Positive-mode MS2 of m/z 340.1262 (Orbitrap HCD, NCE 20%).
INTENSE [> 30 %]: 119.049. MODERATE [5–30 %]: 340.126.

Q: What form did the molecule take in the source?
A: [M+H]+
Q: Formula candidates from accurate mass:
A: C16H16F3N3O2 (-1.6 ppm), C7H18F4N7O2P (-1.9 ppm), C9H16F3N9S (-3.6 ppm), C19H18FN3S (-4.8 ppm); 34 CHNOPSFCl formulas within 5 ppm
Q: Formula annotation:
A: C16H16F3N3O2
Q: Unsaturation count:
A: 9
Q: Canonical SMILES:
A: Cc1ccccc1C(=O)N1CCCC(c2nnc(C(F)(F)F)o2)C1
